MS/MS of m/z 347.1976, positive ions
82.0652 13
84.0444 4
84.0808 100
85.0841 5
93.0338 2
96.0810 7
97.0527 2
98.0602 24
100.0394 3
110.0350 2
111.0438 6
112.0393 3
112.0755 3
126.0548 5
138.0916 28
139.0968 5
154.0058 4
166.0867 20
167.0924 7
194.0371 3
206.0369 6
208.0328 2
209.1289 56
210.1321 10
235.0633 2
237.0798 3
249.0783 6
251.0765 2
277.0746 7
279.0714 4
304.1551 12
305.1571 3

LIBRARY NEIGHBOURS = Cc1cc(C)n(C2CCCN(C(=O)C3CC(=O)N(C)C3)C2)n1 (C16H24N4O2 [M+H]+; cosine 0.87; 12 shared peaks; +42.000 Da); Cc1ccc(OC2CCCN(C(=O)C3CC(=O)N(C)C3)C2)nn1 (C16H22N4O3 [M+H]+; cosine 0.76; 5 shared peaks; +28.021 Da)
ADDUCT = [M+H]+
FORMULA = C19H26N2O4
DIAGNOSTIC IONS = 84.0808 = tetrahydropyridinium (piperidine type)
RDBE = 8
GROUPS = amide; lactam; benzene ring; piperidine
SMILES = C1CC(Oc2ccccc2OCC)CCN1C(=O)C1CC(=O)N(C)C1
INSTRUMENT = Bruker timsTOF Pro 2
COLLISION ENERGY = 40 eV
CCS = 174.4
